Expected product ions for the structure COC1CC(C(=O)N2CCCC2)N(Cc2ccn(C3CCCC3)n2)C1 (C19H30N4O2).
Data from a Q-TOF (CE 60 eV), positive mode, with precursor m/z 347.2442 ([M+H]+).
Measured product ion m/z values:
- Dominant [> 30 %]: 81.045 [C4H5N2+]
- Intermediate [5–30 %]: 149.108 [C9H13N2+]
Ion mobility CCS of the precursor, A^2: 186.0
